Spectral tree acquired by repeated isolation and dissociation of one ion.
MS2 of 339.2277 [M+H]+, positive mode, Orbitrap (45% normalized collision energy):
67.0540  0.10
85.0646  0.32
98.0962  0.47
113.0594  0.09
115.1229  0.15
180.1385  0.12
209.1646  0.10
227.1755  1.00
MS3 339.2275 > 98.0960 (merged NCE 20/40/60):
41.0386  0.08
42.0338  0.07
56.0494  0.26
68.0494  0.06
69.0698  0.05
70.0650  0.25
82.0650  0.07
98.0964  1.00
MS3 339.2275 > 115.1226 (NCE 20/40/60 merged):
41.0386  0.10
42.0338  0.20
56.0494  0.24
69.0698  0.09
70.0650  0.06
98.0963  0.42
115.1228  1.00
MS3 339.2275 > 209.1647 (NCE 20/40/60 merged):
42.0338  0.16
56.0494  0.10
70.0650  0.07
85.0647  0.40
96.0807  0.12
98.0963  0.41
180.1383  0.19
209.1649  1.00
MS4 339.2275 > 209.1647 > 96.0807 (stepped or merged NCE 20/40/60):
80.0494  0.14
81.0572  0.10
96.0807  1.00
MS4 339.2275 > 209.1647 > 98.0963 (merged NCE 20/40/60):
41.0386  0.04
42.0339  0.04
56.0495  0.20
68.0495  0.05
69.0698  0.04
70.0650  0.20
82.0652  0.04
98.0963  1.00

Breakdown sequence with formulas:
C18H31N2O4+ -(C12H19NO4)-> C6H12N+
C18H31N2O4+ -(C12H16O4)-> C6H15N2+
C18H31N2O4+ -(C6H10O3)-> C12H21N2O+ -(C6H11NO)-> C6H10N+
C18H31N2O4+ -(C6H10O3)-> C12H21N2O+ -(C6H9NO)-> C6H12N+
Question: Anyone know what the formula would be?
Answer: C18H30N2O4
Question: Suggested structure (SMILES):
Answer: CC1(CNC(=O)C2CCCOC2)CCN(C(=O)C2CCCOC2)C1
